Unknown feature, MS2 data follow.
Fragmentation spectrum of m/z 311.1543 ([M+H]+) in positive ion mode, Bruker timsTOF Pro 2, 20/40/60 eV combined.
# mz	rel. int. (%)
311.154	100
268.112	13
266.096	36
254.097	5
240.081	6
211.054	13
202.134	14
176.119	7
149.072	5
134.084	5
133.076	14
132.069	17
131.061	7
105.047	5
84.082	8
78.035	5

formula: C14H22N4O2S
name: N,N-dimethyl-1-[4-(pyrrolidine-1-sulfonyl)pyridin-2-yl]azetidin-3-amine
smiles: CN(C)C1CN(c2cc(S(=O)(=O)N3CCCC3)ccn2)C1
